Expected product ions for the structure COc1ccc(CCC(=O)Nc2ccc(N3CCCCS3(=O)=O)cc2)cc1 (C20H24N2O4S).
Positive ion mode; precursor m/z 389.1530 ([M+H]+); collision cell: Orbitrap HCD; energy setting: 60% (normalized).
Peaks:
intense, 30-100% at m/z 121.0643.
moderate, 5-30% at m/z 108.0677 / 134.0833.
faint, 0-5% at m/z 91.0538 / 133.0757 / 227.0842.
